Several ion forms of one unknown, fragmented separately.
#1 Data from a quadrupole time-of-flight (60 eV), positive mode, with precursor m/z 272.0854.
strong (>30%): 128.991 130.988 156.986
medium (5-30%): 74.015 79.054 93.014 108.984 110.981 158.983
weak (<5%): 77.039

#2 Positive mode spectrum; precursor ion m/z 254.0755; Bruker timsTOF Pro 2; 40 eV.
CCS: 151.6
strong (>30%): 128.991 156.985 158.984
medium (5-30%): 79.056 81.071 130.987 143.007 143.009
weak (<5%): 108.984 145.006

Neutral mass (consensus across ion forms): 271.0781 from 272.0854 as [M+H]+; 271.0788 from 254.0755 as [M+H-H2O]+
State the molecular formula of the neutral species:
C13H15ClFNO2
Annotated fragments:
from the [M+H-H2O]+ precursor, 156.985 C7H3ClFO+, 128.991 C6H3ClF+, 108.984 C6H2Cl+, 81.071 C6H9+
Report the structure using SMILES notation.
C1COC(CCNC(=O)c2cc(Cl)ccc2F)C1
Which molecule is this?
5-chloro-2-fluoro-N-[2-(oxolan-2-yl)ethyl]benzamide
